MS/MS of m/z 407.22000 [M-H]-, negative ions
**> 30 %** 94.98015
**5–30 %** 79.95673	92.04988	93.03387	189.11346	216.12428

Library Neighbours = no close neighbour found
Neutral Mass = 408.2274
Candidate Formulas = C22H28N6O2 (-0.2 ppm), C21H32N2O6 (+3.0 ppm), C21H32F4O3 (-3.6 ppm), C11H31ClF2N10O2 (-3.7 ppm), C20H33N4O3P (-4.3 ppm); 37 CHNOPSFCl formulas within 5 ppm
Formula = C22H28N6O2
Fragments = 92.04988 C6H6N-
Smiles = CCCc1cc(N2CCN(C(=O)C(C)Oc3ccccc3)CC2)nc2nnc(C)n12
Name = 1-(4-{3-METHYL-5-PROPYL-[1,2,4]TRIAZOLO[4,3-A]PYRIMIDIN-7-YL}PIPERAZIN-1-YL)-2-PHENOXYPROPAN-1-ONE
Instrument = Orbitrap ID-X
Collision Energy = NCE 60
